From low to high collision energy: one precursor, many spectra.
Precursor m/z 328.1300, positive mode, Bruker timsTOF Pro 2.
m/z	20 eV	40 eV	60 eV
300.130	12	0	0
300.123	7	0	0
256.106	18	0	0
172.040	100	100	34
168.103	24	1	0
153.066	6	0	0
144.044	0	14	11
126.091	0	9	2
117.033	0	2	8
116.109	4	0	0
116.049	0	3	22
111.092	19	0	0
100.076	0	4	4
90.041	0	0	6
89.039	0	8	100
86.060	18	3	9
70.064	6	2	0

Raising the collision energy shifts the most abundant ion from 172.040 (C10H6NO2+) to 89.039 (C7H5+).
Question: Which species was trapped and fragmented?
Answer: [M+H-H2O]+
Question: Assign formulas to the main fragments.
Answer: 256.106 C14H14N3O2+, 172.040 C10H6NO2+, 144.044 C9H6NO+, 116.049 C8H6N+, 111.092 C6H11N2+, 89.039 C7H5+, 86.060 C4H8NO+
Question: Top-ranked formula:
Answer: C17H19N3O5
Question: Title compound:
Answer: 2-[N-(2-acetamidoethyl)-1-[4-(1,3-oxazol-5-yl)phenyl]formamido]propanoic acid
Question: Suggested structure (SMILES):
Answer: CC(=O)NCCN(C(=O)c1ccc(-c2cnco2)cc1)C(C)C(=O)O
